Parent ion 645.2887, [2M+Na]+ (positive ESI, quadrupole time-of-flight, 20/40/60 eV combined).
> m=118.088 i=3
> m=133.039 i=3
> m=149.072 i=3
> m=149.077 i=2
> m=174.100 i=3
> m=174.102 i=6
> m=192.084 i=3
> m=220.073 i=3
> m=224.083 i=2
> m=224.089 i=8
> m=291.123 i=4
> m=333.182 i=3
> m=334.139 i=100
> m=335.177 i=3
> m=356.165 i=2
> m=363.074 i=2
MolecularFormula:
C15H17N7O
Annotate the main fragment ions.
334.139 C15H17N7NaO+; 174.102 C10H12N3+
Does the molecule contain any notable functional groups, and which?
aniline nitrogen, benzene ring
Structure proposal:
Cc1ccc(NCc2noc(C3CC3)n2)cc1-n1nnnc1C
